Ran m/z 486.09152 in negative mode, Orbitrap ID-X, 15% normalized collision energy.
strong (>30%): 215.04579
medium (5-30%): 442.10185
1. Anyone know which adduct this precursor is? [M-H]-
2. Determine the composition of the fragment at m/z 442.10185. C22H15F3N3O4-
3. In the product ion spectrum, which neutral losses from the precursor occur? CO2 (carbon dioxide) to 442.10185
4. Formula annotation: C23H16F3N3O6
5. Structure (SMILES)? C(=O)(O)c1cn(-c2ccc3c(c2)oc(=O)n3C)c(=O)n(C2CCc3c2cccc3C(F)(F)F)c1=O
6. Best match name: Fulacimstat
